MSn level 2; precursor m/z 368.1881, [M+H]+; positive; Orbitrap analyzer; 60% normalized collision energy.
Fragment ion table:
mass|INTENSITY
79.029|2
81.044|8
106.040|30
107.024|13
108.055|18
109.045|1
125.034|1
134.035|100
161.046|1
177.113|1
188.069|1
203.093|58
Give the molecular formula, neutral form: C20H22FN5O. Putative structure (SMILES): CC(C)c1nnc2ccc(NC(=O)NC3CC(c4cccc(F)c4)C3)cn12.
